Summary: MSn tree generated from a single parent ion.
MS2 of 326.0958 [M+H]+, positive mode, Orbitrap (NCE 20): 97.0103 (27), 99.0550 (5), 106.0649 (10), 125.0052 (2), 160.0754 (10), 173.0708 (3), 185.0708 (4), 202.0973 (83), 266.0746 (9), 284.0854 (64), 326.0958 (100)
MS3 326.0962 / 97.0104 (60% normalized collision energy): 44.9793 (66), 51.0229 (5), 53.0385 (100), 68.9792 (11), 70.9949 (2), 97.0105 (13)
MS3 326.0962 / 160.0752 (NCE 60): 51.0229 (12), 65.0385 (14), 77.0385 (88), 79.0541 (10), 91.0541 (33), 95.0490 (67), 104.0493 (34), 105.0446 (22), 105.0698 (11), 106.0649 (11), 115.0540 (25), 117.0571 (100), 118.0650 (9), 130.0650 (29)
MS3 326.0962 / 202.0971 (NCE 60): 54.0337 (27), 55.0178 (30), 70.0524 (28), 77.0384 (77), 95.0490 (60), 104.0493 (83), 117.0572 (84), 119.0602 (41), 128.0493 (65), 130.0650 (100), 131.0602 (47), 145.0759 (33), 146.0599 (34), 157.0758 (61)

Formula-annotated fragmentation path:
C17H16N3O2S+, minus C12H11N3O2 gives C5H5S+
C17H16N3O2S+, minus C7H6N2OS gives C10H10NO+
C17H16N3O2S+, minus C6H4OS gives C11H12N3O+
Composition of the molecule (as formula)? C17H15N3O2S. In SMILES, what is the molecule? c1ccccc1N1CC(c2noc(Cc3cccs3)n2)CC1=O.
